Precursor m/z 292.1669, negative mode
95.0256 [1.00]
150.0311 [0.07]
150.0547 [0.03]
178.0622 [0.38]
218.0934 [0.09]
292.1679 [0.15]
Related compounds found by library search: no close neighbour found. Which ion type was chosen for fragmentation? [M-H]-. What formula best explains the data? C15H23N3O3. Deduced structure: CC(C)C(NC(=O)c1ccc(=O)[nH]n1)C1(CO)CCCC1. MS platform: Bruker timsTOF Pro 2. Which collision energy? 40 eV. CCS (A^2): 177.2.
